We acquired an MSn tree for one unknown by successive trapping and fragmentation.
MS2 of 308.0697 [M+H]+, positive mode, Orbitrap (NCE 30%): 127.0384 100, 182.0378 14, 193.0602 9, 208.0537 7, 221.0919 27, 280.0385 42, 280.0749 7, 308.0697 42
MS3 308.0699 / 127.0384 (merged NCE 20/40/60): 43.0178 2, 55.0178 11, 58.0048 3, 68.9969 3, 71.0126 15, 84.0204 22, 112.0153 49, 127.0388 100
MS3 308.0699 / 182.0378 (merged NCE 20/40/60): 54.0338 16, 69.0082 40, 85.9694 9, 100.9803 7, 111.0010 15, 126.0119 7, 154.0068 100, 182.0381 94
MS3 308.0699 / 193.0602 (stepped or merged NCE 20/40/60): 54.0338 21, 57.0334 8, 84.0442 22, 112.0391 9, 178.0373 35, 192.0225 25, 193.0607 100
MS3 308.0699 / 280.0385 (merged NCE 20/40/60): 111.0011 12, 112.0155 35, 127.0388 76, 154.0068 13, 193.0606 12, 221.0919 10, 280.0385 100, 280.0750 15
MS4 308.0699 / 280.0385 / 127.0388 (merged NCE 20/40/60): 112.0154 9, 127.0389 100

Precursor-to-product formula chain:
C13H14N3O4S+, minus C7H7N3OS gives C6H7O3+
C13H14N3O4S+, minus C6H6O3 gives C7H8N3OS+
C13H14N3O4S+, minus C2H4 gives C11H10N3O4S+, minus C5H3N3OS gives C6H7O3+
formula	C13H13N3O4S
smiles	COc1coc(C(=O)Nc2nnc(C3CCC3)s2)cc1=O
name	N-(5-cyclobutyl-1,3,4-thiadiazol-2-yl)-5-methoxy-4-oxo-4H-pyran-2-carboxamide
